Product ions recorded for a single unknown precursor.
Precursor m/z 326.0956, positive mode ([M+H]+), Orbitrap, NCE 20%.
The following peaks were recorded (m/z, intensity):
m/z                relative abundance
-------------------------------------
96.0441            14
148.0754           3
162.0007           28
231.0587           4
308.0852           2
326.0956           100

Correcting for [M+H]+, the parent compound comes out at 326.0956 - 1.0073 = 325.0883 Da.
formula_candidates=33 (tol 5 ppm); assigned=C17H15N3O2S; error=-0.5 ppm; rdbe=12
Interpreting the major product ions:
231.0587 C12H11N2OS+, loss of C5H5NO
162.0007 C8H4NOS+, loss of C9H12N2O
96.0441 C5H6NO+, loss of C12H10N2OS
Give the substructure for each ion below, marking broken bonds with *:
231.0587 *CC1CN(C(=O)c2ccc3ncsc3c2)C1
162.0007 *C(=O)c1ccc2ncsc2c1
96.0441 *Oc1cccnc1
Structure: O=C(c1ccc2ncsc2c1)N1CC(COc2cccnc2)C1 (C17H15N3O2S).
